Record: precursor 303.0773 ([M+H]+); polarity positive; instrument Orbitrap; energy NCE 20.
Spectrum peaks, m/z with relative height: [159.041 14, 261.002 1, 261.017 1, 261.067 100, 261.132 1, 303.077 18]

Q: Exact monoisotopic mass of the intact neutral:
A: 302.0701
Q: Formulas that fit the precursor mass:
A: C13H13F3N2OS (-0.1 ppm), C11H10N8OS (+0.6 ppm), C15H11FN2O4 (-0.9 ppm), C11H15F4O3P (+1.8 ppm); 32 CHNOPSFCl formulas within 5 ppm
Q: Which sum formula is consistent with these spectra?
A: C13H13F3N2OS
Q: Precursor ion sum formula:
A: C13H14F3N2OS+
Q: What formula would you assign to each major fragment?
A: 261.067 C11H12F3N2S+, 159.041 C8H6F3+
Q: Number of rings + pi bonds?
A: 7
Q: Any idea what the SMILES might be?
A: CC(=O)N1CCN=C1SCc1cccc(C(F)(F)F)c1
